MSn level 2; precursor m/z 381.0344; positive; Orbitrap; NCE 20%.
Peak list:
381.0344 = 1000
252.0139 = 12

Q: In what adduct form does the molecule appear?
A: [M+H]+
Q: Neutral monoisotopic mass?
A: 380.0273
Q: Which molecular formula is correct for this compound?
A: C18H13BrN4O
Q: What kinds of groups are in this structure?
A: amide; aniline nitrogen; benzene ring; pyrimidine; aryl bromide; alkyne
Q: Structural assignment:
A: CC#CC(=O)Nc1ccc2ncnc(Nc3cccc(Br)c3)c2c1
